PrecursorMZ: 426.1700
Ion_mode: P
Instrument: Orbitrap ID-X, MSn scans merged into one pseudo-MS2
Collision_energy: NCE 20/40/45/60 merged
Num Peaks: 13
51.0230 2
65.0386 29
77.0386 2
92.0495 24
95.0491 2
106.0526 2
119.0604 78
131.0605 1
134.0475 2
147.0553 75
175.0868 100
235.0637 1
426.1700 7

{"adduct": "[M+H]+", "formula": "C22H24ClN5O2", "class": "Benzimidazoles", "smiles": "O=c1[nH]c2ccccc2n1CCCN1CCC(n2c(=O)[nH]c3cc(Cl)ccc32)CC1", "name": "domperidone"}
